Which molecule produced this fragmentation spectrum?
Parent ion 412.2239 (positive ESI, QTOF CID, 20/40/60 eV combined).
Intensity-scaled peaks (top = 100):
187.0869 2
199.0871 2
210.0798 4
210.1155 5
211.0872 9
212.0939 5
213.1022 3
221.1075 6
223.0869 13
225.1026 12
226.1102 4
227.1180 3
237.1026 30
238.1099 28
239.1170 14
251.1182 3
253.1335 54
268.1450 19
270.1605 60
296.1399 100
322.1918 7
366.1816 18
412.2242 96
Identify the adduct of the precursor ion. [M+H]+
Mass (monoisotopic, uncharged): 411.2158
Formula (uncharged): C23H29N3O4
Sum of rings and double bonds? 11
Write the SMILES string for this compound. CCOC(=O)C(CC)C(=O)N1CCC(c2nccc(-c3ccccc3OC)n2)CC1
